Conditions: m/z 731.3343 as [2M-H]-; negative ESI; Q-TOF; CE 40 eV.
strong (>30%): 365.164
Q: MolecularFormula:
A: C20H22N4O3
Q: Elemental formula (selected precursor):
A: C40H43N8O6-
